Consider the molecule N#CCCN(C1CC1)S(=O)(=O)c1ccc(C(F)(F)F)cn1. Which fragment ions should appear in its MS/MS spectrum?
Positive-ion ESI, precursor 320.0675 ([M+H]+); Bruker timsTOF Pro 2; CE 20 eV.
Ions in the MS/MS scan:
m/z 320.068 = 0.20 C12H13F3N3O2S+ / 279.041 = 0.08 C10H10F3N2O2S+ / 256.106 = 0.27 / 215.080 = 0.28 / 203.080 = 0.06 / 196.004 = 0.39 / 177.994 = 0.02 / 176.069 = 0.03 / 146.022 = 0.05 C6H3F3N+ / 125.071 = 0.22 / 110.084 = 1.00 C6H10N2+ / 109.076 = 0.14 C6H9N2+ / 83.061 = 0.02 C4H7N2+ / 70.065 = 0.28 C4H8N+.
CCS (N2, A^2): 160.3
